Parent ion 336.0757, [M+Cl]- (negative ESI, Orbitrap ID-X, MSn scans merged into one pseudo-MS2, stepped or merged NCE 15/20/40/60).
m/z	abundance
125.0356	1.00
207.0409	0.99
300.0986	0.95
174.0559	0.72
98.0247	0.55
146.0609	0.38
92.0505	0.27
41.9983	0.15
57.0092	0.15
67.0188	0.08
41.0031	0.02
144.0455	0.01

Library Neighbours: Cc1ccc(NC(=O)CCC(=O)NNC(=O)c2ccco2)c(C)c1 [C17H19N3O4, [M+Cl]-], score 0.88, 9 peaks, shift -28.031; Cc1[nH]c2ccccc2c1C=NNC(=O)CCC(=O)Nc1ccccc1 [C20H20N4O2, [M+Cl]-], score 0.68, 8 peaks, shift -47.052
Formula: C15H15N3O4
Fragments: 300.0986 C15H14N3O4-; 207.0409 C9H7N2O4-; 174.0559 C10H8NO2-; 125.0356 C5H5N2O2-; 98.0247 C4H4NO2-
Neutral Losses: ClH (hydrogen chloride) to 300.0986
Rdbe: 10
Smiles: O=C(CCC(=O)Nc1ccccc1)NNC(=O)c1ccco1
Name: 4-[2-(2-furoyl)hydrazino]-4-oxo-N-phenylbutanamide
